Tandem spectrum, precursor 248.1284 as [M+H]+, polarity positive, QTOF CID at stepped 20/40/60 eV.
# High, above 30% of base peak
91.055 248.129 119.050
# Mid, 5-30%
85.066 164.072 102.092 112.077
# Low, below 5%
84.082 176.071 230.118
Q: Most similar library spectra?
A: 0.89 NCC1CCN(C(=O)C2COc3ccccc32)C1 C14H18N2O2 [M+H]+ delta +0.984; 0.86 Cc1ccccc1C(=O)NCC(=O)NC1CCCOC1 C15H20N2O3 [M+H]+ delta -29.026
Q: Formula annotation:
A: C14H17NO3
Q: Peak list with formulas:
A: 164.072 C9H10NO2+; 119.050 C8H7O+; 102.092 C5H12NO+; 91.055 C7H7+; 85.066 C5H9O+
Q: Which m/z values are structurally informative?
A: 91.055 = benzyl/tropylium
Q: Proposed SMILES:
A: O=C(NCC1CCCO1)C1Cc2ccccc2O1
